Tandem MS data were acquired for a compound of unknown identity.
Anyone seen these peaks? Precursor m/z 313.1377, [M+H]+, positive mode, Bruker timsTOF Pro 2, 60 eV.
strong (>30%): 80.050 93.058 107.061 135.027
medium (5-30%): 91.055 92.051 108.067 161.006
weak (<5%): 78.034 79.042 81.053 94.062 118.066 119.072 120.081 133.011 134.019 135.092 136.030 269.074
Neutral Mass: 312.1296
Precursor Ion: C18H21N2OS+
Fragments: 107.061 C6H7N2+, 93.058 C6H7N+, 80.050 C5H6N+
Diagnostic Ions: 91.055 = benzyl/tropylium
Formula: C18H20N2OS
Rdbe: 10
Groups: amide, thioether, benzene ring, pyridine
Smiles: CC(C)C(NC(=O)C1CSc2ccccc21)c1ccncc1
Name: N-[2-methyl-1-(pyridin-4-yl)propyl]-2,3-dihydro-1-benzothiophene-3-carboxamide
